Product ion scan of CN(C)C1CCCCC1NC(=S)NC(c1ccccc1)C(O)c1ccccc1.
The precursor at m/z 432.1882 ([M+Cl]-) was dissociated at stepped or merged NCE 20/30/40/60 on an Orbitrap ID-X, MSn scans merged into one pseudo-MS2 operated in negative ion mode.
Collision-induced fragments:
91.0553 6
116.0507 3
194.0974 8
290.1697 100
378.2014 6
386.1461 3
396.2120 17
432.1899 10
